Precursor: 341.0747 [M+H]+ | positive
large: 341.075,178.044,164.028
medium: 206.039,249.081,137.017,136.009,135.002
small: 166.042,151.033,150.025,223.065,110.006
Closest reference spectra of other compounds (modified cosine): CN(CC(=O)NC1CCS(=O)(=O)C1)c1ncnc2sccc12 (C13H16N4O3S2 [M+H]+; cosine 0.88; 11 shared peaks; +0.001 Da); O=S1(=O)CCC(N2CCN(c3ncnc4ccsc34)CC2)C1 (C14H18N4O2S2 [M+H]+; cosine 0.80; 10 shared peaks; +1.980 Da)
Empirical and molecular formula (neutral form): C13H16N4O3S2
Precursor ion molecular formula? C13H17N4O3S2+
Assign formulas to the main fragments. 206.039 C9H8N3OS+; 178.044 C8H8N3S+; 164.028 C7H6N3S+
If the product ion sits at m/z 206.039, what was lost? C4H9NO2S
Report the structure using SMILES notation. CN(CC(=O)NC1CCS(=O)(=O)C1)c1ncnc2ccsc12
Q: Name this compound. N-(1,1-dioxo-1lambda6-thiolan-3-yl)-2-[methyl({thieno[3,2-d]pyrimidin-4-yl})amino]acetamide
Instrument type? Bruker timsTOF Pro 2
Which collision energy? 20/40/60 eV combined
